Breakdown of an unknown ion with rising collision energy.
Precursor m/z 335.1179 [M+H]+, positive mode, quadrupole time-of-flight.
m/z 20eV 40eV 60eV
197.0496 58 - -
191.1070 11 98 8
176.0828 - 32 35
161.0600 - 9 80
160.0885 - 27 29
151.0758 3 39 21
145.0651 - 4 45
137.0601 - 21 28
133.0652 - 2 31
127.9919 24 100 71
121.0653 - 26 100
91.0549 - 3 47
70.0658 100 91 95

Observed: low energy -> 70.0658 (C4H8N+) base peak; high energy -> 121.0653 (C8H9O+) base peak.
Question: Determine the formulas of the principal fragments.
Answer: 197.0496 C7H9N4OS+, 191.1070 C12H15O2+, 161.0600 C10H9O2+, 151.0758 C9H11O2+, 145.0651 C10H9O+, 137.0601 C8H9O2+, 133.0652 C9H9O+, 127.9919 C3H2N3OS+
Question: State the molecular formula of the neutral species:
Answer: C15H18N4O3S
Question: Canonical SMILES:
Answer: COc1ccc(C2CCCN2C(=O)Nc2cnns2)c(OC)c1
